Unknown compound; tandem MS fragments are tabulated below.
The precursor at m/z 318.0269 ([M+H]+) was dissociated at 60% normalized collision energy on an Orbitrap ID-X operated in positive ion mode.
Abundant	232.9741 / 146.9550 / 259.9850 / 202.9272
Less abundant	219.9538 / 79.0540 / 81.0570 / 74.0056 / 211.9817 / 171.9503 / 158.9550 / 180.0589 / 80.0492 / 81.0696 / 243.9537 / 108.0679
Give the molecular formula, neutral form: C11H16BrN3OS. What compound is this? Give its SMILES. CSc1ncc(Br)c(N2CC(C)OC(C)C2)n1.
